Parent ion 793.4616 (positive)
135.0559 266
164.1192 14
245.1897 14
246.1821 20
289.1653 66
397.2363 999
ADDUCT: [2M+H]+
FORMULA: C21H28N6O2
FRAGMENTS: 289.1653 C15H21N4O2+, 135.0559 C7H7N2O+
SMILES: Cn1cncc1C1CN(C(=O)c2cnn(C3CC3)c2)CC1CNC(=O)C1(C)CC1
INSTRUMENT: Bruker timsTOF Pro 2
COLLISION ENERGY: 60 eV
CCS: 285.0
